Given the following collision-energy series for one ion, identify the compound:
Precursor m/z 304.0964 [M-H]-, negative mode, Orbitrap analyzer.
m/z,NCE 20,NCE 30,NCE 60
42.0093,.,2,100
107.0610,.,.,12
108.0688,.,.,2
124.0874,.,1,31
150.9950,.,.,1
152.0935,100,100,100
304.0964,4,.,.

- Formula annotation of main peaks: 152.0935 C6H10N5-; 124.0874 C6H10N3-
- Candidate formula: C14H16ClN5O
- Give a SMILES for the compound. O=C(Cc1cccc(Cl)c1)N1CCCC(c2nn[nH]n2)C1
